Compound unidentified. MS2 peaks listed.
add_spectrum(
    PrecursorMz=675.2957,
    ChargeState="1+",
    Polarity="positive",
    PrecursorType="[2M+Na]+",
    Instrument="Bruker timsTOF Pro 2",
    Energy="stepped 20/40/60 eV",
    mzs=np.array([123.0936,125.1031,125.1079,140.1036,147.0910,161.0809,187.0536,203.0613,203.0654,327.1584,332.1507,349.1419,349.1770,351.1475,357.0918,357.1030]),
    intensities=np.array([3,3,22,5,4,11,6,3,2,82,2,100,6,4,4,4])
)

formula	C13H22N6O2S
smiles	Cc1c(S(=O)(=O)Nc2nc(C(C)C)nn2C)c(C)nn1CC
